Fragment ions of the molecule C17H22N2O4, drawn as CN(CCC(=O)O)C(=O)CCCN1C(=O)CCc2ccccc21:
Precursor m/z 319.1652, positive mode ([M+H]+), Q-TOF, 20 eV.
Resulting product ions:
intense (over 30%): 216.1025 [C13H14NO2+] 188.0708 [C11H10NO2+]
moderate (5 to 30%): 319.1655 [C17H23N2O4+] 301.1545 [C17H21N2O3+] 229.1333 [C14H17N2O+] 188.1070 [C12H14NO+] 172.0976 [C8H14NO3+]
faint (up to 5%): 146.0605 [C9H8NO+]
